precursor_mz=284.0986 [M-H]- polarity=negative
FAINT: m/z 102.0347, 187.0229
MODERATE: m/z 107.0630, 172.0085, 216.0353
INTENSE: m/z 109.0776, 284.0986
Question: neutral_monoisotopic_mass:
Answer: 285.1048
Question: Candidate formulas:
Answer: C14H15N5S (+3.7 ppm), C9H21FN3O2PS (-6.1 ppm), C10H21ClFN3OS (-6.7 ppm), C12H25Cl2NS (-9.1 ppm), C11H21F2NOS2 (+9.2 ppm); 27 CHNOPSFCl formulas within 10 ppm
Question: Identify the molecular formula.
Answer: C14H15N5S
Question: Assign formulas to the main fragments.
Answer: 216.0353 C9H6N5S-
Question: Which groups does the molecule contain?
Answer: nitrile; thioether; benzene ring
Question: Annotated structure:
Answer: c1cc(C#N)ccc1CSc1nnnn1C1CCCC1
Question: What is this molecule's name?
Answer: 4-{[(1-cyclopentyl-1H-1,2,3,4-tetrazol-5-yl)sulfanyl]methyl}benzonitrile
Question: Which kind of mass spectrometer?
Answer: Bruker timsTOF Pro 2
Question: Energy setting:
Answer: stepped 20/40/60 eV
Question: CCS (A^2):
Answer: 163.9
